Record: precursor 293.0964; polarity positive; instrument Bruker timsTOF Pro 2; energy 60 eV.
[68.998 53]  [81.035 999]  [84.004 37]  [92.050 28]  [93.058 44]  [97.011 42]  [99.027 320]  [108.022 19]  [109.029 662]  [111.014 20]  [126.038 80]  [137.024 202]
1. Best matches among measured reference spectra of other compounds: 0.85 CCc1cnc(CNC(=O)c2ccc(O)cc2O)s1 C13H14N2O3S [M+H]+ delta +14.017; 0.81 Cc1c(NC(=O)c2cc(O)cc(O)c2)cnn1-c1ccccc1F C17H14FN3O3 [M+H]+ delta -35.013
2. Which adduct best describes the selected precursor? [M+H]+
3. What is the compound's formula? C14H16N2O3S
4. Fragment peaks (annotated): 137.024 C7H5O3+, 126.038 C6H8NS+, 109.029 C6H5O2+, 97.011 C5H5S+, 81.035 C5H5O+
5. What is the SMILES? CCc1cnc(CN(C)C(=O)c2cc(O)cc(O)c2)s1
